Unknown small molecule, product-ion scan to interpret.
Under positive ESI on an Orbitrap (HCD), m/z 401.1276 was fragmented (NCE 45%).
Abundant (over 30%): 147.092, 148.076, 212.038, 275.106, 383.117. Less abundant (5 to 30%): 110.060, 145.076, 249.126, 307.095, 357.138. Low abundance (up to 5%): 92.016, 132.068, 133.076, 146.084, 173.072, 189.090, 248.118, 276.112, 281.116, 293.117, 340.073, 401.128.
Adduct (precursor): [M+H]+
Which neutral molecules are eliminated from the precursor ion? H2O (water) to 383.117
What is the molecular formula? C19H20N4O4S
Structure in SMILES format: Cc1ccc2nc(C)c(NC(=O)c3ccc(S(=O)(=O)N(C)C)cc3)c(=O)n2c1
